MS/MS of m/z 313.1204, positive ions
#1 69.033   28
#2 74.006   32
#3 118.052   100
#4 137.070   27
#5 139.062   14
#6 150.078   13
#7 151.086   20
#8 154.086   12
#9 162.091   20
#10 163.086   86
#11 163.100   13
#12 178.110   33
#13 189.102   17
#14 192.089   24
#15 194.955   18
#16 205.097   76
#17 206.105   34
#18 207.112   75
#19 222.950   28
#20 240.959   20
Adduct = [M+H]+
Candidate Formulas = C15H21FN2S2 (+0.3 ppm), C15H13FN6O (-1.2 ppm), C13H23F2O2PS (+2.2 ppm), C9H18ClF5N4 (-2.9 ppm), C14H20N2O4S (-4.0 ppm); 26 CHNOPSFCl formulas within 5 ppm
Formula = C14H20N2O4S
Precursor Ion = C14H21N2O4S+
Fragments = 207.112 C11H15N2O2+, 206.105 C11H14N2O2+, 205.097 C11H13N2O2+, 178.110 C10H14N2O+, 163.086 C9H11N2O+, 118.052 C7H6N2+, 74.006 C2H4NS+, 69.033 C4H5O+
Instrument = Orbitrap ID-X
Collision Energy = 45% (normalized)
